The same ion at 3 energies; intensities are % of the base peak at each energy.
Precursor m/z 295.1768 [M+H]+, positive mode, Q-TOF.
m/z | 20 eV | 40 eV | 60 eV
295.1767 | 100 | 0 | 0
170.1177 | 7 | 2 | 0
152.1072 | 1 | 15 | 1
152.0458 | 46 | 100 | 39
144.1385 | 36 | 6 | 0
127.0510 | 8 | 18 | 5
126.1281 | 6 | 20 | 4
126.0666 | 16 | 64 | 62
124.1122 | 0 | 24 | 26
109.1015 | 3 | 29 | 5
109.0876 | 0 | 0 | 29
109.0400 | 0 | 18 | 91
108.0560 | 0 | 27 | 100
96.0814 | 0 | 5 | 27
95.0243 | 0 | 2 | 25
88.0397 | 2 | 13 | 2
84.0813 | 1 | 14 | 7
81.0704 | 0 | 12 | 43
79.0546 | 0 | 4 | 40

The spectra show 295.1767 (C14H23N4O3+) as the strongest signal at low energy, with 108.0560 (C5H6N3+) taking its place at high energy.
Top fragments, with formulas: 152.1072 C9H14NO+; 152.0458 C6H6N3O2+; 144.1385 C8H18NO+; 127.0510 C5H7N2O2+; 126.1281 C8H16N+; 126.0666 C5H8N3O+; 124.1122 C8H14N+; 109.1015 C8H13+
Formula: C14H22N4O3
Connectivity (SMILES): COc1nccc(NC(=O)N2CCC(O)CC(C)(C)C2)n1
